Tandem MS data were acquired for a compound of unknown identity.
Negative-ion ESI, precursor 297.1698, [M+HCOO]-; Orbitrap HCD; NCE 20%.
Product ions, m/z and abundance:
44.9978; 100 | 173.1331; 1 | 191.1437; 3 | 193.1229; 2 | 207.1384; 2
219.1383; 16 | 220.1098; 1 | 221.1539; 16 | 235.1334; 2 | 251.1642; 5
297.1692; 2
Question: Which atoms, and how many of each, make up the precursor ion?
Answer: C16H25O5-
Question: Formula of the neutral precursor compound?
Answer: C15H24O3
Question: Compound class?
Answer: Carbonyl compounds
Question: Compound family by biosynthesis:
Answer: Terpenoids / Sesquiterpenoids
Question: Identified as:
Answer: 9alpha,11-Dihydroxydrim-7-en-6-one
Question: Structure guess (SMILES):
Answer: CC1=CC(=O)C2C(C)(C)CCCC2(C)C1(O)CO
Question: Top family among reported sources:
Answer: Trichocomaceae
